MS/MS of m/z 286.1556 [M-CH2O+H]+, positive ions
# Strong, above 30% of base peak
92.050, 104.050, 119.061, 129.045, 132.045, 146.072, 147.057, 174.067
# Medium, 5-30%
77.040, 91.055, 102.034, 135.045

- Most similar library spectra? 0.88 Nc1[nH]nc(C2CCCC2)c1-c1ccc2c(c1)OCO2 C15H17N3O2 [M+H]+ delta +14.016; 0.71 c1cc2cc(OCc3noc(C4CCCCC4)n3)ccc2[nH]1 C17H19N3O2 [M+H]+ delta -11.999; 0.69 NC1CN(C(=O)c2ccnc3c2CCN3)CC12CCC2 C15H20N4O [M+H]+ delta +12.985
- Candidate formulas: C9H23ClFN7O2 (+1.0 ppm), C11H27Cl2N5O (-1.2 ppm), C17H21N3O3 (+1.9 ppm), C10H18FN9O2 (+6.8 ppm), C12H27F2N3S2 (-8.1 ppm); 34 CHNOPSFCl formulas within 10 ppm
- State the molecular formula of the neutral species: C17H21N3O3
- What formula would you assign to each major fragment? 174.067 C9H8N3O+, 146.072 C8H8N3+, 129.045 C8H5N2+, 119.061 C7H7N2+, 77.040 C6H5+
- Proposed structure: c1(NC(=O)C2(OC)CCOC2)nc2ccccc2n1CC1CC1
- Instrument: Bruker timsTOF Pro 2
- Energy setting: 60 eV
- Collision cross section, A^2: 171.9
